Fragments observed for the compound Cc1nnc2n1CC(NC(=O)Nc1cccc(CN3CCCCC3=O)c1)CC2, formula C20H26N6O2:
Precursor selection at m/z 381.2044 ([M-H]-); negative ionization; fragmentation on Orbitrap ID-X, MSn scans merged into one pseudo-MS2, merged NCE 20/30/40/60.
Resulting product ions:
41.9983 5
68.0505 6
95.0489 3
96.0455 5
98.0612 56
151.0989 4
185.1085 3
203.1191 100
381.2056 2
